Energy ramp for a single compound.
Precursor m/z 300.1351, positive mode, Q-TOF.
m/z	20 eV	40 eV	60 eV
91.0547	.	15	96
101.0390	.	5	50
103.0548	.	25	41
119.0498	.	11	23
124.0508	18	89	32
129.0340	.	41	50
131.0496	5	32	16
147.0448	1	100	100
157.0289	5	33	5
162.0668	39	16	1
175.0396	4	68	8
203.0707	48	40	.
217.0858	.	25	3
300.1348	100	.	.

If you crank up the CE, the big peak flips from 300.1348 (C16H18N3O3+) to 147.0448 (C9H7O2+).
adduct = [M+H]+
formula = C16H17N3O3
name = 8-ethoxy-N-(1-methyl-1H-pyrazol-4-yl)-2H-chromene-3-carboxamide
smiles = CCOc1cccc2c1OCC(C(=O)Nc1cnn(C)c1)=C2
